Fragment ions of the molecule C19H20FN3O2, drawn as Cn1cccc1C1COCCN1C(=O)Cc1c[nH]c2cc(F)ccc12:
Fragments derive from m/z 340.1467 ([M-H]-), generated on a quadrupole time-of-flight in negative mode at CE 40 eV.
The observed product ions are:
dominant (>30%): [146.0412 [C9H5FN-] 148.0560 [C9H7FN-]]
intermediate (5-30%): [160.0568 [C10H7FN-] 174.0358 [C10H5FNO-] 175.0442 [C10H6FNO-] 340.1440 [C19H19FN3O2-]]
minor (<5%): [135.0919 [C8H11N2-] 217.0833]
Collision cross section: 189.6
